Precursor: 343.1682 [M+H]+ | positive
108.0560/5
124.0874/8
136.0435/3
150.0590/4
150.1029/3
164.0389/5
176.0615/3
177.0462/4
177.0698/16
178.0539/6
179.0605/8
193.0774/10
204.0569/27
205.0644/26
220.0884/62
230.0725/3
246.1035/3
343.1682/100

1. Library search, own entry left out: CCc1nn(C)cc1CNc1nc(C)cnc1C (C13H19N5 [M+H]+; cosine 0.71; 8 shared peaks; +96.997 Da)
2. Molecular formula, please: C17H19FN6O
3. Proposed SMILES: COc1cc2c(N3CCN(c4cc(C)[nH]n4)CC3)ncnc2cc1F
4. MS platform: Bruker timsTOF Pro 2
5. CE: stepped 20/40/60 eV
6. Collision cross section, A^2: 182.6
